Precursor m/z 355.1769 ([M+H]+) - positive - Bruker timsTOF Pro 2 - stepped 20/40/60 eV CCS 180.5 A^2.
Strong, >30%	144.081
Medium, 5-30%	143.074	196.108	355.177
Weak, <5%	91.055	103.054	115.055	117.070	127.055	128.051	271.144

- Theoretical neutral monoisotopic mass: 354.1692
- Which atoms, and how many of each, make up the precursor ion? C19H23N4O3+
- Dominant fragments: 196.108 C9H14N3O2+; 144.081 C10H10N+; 143.074 C10H9N+
- What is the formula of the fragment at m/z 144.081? C10H10N+
- Precursor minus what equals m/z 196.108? C10H9NO
- Assigned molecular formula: C19H22N4O3
- Rings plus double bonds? 11
- Predicted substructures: amide, methoxy, benzene ring, indole, pyrrolidine
- SMILES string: COC1CC(c2nnc(C)o2)N(C(=O)Cn2cc(C)c3ccccc32)C1
- Common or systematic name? 1-[(2R,4S)-4-methoxy-2-(5-methyl-1,3,4-oxadiazol-2-yl)pyrrolidin-1-yl]-2-(3-methyl-1H-indol-1-yl)ethan-1-one
